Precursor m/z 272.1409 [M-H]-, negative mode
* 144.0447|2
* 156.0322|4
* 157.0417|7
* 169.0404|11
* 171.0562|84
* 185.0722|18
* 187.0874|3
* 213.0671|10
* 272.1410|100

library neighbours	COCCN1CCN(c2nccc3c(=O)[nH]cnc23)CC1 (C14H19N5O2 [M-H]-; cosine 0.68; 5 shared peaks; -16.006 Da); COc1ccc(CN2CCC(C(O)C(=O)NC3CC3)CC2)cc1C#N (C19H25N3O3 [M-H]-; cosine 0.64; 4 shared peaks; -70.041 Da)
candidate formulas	C15H19N3O2 (+1.6 ppm), C13H24NO3P (-4.4 ppm), C10H20ClN7 (+4.8 ppm), C9H21F2N3O4 (-6.7 ppm), C8H16FN9O (+7.3 ppm); 12 CHNOPSFCl formulas within 10 ppm
formula	C15H19N3O2
rdbe	8
smiles	CC(C)NC(=O)Cn1cc2c(c(C#N)c1=O)CCCC2
instrument	Bruker timsTOF Pro 2
collision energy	stepped 20/40/60 eV
ccs	168.5
